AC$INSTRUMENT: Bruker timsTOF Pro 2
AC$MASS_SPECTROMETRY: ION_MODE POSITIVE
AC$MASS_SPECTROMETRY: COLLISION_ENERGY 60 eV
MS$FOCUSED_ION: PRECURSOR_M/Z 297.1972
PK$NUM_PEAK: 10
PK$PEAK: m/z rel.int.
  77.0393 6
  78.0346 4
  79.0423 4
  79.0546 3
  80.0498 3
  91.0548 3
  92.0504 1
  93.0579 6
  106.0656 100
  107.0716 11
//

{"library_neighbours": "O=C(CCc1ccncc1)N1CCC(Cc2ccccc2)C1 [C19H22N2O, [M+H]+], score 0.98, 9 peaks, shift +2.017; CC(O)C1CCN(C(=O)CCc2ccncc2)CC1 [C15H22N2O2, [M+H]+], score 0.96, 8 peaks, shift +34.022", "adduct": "[M+H]+", "neutral_mass": "296.1889", "candidate_formulas": "C17H29O2P (-2.0 ppm), C19H24N2O (+3.6 ppm), C14H30FO3P (-5.9 ppm); 14 CHNOPSFCl formulas within 10 ppm", "formula": "C19H24N2O", "rdbe": "9", "smiles": "CC(C)(CNC(=O)CCc1ccncc1)Cc1ccccc1"}
